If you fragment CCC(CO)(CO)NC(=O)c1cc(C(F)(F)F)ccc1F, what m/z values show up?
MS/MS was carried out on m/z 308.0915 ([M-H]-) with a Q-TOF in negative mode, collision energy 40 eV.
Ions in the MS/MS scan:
{"ions": [[92.9946, 8], [114.0548, 8], [141.0162, 23], [143.0113, 100, "C7H2F3-"], [161.0214, 15], [161.0334, 7], [163.0173, 96, "C7H3F4-"], [217.0560, 7], [220.0549, 6], [258.0773, 41]]}
Ion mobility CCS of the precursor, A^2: 171.5
